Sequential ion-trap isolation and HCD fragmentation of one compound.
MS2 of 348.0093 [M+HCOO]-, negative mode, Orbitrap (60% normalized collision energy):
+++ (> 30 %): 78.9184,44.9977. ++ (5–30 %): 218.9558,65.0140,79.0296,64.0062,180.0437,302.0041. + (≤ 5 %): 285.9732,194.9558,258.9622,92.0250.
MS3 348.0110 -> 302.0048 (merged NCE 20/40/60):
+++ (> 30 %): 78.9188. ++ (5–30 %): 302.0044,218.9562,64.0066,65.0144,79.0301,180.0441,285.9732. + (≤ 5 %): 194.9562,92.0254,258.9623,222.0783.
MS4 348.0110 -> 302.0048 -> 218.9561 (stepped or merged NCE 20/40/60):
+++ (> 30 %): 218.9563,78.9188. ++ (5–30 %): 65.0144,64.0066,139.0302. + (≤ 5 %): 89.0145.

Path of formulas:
C13H11BrN5O2- -(CH2O2)-> C12H9BrN5-
What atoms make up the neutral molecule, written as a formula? C12H10BrN5. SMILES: CNc1ncnc2c1cnn2-c1cccc(Br)c1.
